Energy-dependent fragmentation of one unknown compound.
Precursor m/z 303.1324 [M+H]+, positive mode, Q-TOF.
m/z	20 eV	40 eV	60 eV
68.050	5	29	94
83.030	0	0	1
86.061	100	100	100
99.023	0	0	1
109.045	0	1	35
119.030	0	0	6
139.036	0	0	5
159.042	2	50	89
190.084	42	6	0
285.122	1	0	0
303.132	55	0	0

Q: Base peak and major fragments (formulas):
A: 190.084 C9H11F3N+, 159.042 C8H6F3+, 86.061 C4H8NO+, 68.050 C4H6N+
Q: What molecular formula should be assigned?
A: C14H17F3N2O2
Q: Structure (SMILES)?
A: CN(Cc1cccc(C(F)(F)F)c1)C(=O)C1CC(O)CN1
